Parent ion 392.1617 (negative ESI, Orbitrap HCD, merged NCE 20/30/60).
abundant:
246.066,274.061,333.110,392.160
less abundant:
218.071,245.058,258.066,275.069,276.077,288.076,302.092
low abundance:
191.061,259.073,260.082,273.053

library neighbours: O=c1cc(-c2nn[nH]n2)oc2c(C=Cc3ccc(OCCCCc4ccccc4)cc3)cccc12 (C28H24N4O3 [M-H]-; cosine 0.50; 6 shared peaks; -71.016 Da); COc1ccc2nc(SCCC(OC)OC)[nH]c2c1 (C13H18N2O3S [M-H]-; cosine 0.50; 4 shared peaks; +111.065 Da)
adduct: [M-H]-
neutral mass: 393.1689
formula: C22H23N3O4
groups: methoxy, aniline nitrogen, benzene ring, pyrimidine, alkyne
smiles: C#Cc1cccc(Nc2ncnc3cc(OCCOC)c(OCCOC)cc23)c1
name: Erlotinib
